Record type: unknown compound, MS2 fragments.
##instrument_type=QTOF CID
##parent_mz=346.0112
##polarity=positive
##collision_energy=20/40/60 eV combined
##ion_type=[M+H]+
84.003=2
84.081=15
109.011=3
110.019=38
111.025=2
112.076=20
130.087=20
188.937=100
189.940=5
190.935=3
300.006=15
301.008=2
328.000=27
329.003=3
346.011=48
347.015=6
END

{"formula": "C13H16BrNO3S", "rdbe": "6", "smiles": "CC(C(=O)N1CCCC(C(=O)O)C1)c1ccc(Br)s1"}
